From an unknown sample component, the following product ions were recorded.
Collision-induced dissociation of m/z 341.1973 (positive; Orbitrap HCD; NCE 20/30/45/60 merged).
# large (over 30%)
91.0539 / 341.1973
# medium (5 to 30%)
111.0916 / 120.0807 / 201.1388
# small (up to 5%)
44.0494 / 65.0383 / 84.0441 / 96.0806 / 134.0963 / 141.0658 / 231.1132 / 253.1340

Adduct [M+H]+ -> M = 341.1973 - 1.0073 = 340.1900 Da
19 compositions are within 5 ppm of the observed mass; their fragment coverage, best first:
C19H24N4O2 +0.3 ppm, 100%
C16H25FN4O3 -3.1 ppm, 96%
C17H29N2O3P -4.6 ppm, 96%
C12H21FN10O +4.8 ppm, 96%
C14H25ClN8 +2.8 ppm, 95%
Selected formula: C19H24N4O2 (error +0.3 ppm, RDBE 10).
Fragment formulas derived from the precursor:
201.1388 C13H17N2+, loss of C6H8N2O2
120.0807 C8H10N+, loss of C11H15N3O2
111.0916 C6H11N2+, loss of C13H14N2O2
91.0539 C7H7+, loss of C12H18N4O2; benzyl/tropylium
Formula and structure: C19H24N4O2; Cn1c(N2CC3CN(Cc4ccccc4)CC3C2)cc(=O)n(C)c1=O
